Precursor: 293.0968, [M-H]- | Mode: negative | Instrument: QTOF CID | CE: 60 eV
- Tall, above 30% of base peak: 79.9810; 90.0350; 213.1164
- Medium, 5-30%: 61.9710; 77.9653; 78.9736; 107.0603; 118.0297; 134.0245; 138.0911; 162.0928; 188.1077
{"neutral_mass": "294.1038", "precursor_ion": "C14H17N2O3S-", "fragments": "213.1164 C14H15NO-; 188.1077 C12H14NO-; 138.0911 C8H12NO-; 118.0297 C7H4NO-; 90.0350 C6H4N-; 79.9810 H2NO2S-; 78.9736 HNO2S-; 61.9710 NOS-", "formula": "C14H18N2O3S", "groups": "amide, sulfonamide, benzene ring", "smiles": "C1C2CCC1(C(=O)Nc1cccc(S(N)(=O)=O)c1)CC2"}
